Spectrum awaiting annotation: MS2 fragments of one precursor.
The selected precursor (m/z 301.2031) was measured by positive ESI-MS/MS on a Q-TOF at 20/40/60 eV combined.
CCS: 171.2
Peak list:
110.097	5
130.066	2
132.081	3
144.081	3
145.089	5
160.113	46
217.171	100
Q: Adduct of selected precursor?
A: [M+H]+
Q: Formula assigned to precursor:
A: C17H25N4O+
Q: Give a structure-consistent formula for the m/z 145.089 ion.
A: C10H11N+
Q: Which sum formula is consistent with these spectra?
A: C17H24N4O
Q: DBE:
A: 8
Q: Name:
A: 1-[1-(5-methyl-1,3,4-oxadiazol-2-yl)ethyl]-N-(2-methylphenyl)piperidin-4-amine
Q: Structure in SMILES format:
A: Cc1nnc(C(C)N2CCC(Nc3ccccc3C)CC2)o1
